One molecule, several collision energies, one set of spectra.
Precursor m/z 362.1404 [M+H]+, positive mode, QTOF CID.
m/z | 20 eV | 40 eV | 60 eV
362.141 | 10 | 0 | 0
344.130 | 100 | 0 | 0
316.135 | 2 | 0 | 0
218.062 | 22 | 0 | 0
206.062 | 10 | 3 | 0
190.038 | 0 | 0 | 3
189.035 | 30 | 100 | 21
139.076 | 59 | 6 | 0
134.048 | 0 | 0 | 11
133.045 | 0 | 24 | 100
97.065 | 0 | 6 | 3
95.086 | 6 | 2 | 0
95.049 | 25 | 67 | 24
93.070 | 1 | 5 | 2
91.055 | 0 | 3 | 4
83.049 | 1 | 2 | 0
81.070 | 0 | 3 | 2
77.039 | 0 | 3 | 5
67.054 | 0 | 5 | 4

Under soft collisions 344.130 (C19H19FNO4+) leads; under hard collisions 133.045 (C9H6F+) leads.
1. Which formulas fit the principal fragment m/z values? 344.130 C19H19FNO4+; 218.062 C12H9FNO2+; 206.062 C11H9FNO2+; 189.035 C11H6FO2+; 133.045 C9H6F+; 95.049 C6H7O+
2. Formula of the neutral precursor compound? C19H20FNO5
3. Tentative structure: O=C(NCC(C(=O)O)C1CCOCC1)c1ccc(-c2ccc(F)cc2)o1
